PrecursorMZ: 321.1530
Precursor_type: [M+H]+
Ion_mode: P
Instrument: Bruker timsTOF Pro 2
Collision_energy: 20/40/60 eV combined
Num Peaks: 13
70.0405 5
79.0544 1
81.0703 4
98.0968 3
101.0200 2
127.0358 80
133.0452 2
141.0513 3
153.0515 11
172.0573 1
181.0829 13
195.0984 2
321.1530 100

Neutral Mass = 320.1449
Candidate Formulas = C13H19F3N4O2 (-0.9 ppm), C11H24N6OS2 (+1.3 ppm), C16H18F2N4O (+2.7 ppm), C12H25N4O2PS (+6.7 ppm); 34 CHNOPSFCl formulas within 10 ppm
Formula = C16H18F2N4O
Smiles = O=C(Cn1cncn1)NCC1(c2c(F)cccc2F)CCCC1
